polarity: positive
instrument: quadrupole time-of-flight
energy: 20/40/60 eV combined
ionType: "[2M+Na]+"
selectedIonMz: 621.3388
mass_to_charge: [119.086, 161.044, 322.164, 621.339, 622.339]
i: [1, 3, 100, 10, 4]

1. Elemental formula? C16H21N5O
2. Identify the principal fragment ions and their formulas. 322.164 C16H21N5NaO+; 161.044 C5H6N4NaO+
3. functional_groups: lactam, tertiary amine, benzene ring
4. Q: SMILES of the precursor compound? Cc1ccc(C)c(CN(C)Cc2nnc3n2CCNC3=O)c1
